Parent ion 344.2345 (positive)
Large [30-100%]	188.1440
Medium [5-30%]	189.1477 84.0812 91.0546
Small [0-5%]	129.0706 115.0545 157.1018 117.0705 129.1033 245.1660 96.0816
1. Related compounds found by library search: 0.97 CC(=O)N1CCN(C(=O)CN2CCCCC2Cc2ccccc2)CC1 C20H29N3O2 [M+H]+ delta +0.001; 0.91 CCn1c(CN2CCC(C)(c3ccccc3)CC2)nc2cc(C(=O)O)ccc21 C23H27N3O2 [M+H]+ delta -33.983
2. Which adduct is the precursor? [M+H]+
3. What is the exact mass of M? 343.2260
4. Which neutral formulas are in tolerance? C13H29N9S (+1.6 ppm), C11H31FN7O2P (+3.3 ppm), C20H29N3O2 (+3.6 ppm), C15H30ClN7 (+6.1 ppm); 19 CHNOPSFCl formulas within 10 ppm
5. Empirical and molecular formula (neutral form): C20H29N3O2
6. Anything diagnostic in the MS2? 91.0546 = benzyl/tropylium; 84.0812 = tetrahydropyridinium (piperidine type)
7. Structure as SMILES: O=C(CN1CCCCC1Cc1ccccc1)NCC(=O)N1CCCC1
8. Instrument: Bruker timsTOF Pro 2
9. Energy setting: 40 eV
10. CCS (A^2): 188.2
